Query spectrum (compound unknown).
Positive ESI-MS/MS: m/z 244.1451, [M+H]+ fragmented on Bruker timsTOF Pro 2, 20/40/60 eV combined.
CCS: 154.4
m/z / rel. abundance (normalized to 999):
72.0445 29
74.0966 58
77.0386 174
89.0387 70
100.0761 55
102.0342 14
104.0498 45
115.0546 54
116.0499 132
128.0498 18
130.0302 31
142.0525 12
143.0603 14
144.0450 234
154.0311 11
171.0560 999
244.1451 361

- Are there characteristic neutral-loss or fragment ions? 77.0386 = phenyl
- What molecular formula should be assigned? C14H17N3O
- Elucidated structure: CCN(CC)C(=O)c1c[nH]nc1-c1ccccc1
